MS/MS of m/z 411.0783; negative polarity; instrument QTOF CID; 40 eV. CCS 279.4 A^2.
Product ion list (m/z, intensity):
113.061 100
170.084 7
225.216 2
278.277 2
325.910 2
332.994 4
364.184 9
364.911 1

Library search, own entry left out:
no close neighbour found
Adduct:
[M+Cl]-
Theoretical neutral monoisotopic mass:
376.1093
Molecular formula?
C18H20N2O5S
Exercise: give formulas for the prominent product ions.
170.084 C8H12NO3-; 113.061 C6H9O2-
Determine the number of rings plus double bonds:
10
Deduced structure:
O=C(NCC1(CO)CCOCC1)c1cnc(-c2ccc3c(c2)OCO3)s1
